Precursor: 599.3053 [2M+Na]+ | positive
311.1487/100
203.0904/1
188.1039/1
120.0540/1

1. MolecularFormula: C15H20N4O2
2. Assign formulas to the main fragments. 311.1487 C15H20N4NaO2+
3. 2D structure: Cc1ccccc1OC(C)CNC(=O)Nc1ccn(C)n1
4. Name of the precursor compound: 3-(1-methyl-1H-pyrazol-3-yl)-1-[2-(2-methylphenoxy)propyl]urea
5. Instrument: Bruker timsTOF Pro 2
6. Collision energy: stepped 20/40/60 eV
7. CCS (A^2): 241.9
